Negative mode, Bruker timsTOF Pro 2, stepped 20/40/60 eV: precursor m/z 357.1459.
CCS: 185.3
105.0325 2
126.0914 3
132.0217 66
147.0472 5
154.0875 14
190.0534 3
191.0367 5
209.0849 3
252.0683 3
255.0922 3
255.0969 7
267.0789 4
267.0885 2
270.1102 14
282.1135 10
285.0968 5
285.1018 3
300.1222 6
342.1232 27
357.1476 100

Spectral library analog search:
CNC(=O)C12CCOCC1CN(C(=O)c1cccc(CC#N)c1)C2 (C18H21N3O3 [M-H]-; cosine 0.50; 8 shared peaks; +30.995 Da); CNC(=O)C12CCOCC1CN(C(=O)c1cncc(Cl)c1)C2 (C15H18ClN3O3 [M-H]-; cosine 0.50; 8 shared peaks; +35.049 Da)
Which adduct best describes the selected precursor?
[M-H]-
Monoisotopic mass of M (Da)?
358.1529
Molecular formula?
C19H22N2O5
Annotate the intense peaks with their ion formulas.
342.1232 C18H18N2O5-; 300.1222 C17H18NO4-; 282.1135 C17H16NO3-; 267.0789 C15H11N2O3-; 154.0875 C8H12NO2-; 132.0217 C8H4O2-; 126.0914 C7H12NO-
Neutral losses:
CH3 (a methyl radical) to 342.1232
Putative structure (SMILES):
CNC(=O)C12CCOCC1CN(C(=O)c1coc3ccc(OC)cc13)C2
